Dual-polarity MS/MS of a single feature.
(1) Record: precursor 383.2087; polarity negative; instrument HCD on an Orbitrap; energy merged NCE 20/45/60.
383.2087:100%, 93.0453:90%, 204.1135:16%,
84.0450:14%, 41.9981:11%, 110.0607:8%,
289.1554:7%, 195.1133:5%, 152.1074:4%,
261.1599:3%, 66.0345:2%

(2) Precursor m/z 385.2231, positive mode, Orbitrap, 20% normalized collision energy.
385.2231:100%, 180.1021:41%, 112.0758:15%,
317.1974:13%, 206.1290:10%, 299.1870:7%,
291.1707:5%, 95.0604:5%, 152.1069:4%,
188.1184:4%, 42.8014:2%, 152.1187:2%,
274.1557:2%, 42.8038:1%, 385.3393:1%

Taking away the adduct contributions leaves 384.2160 from 383.2087 as [M-H]-; 384.2158 from 385.2231 as [M+H]+.
formula	C21H28N4O3
fragments	from the [M+H]+ precursor, 317.1974 C17H25N4O2+; 299.1870 C17H23N4O+; 206.1290 C11H16N3O+; 180.1021 C10H14NO2+; 112.0758 C6H10NO+
smiles	O=C(Nc1ccccn1)C1CCN(C(=O)C2CCN(C(=O)C3CC3)CC2)CC1
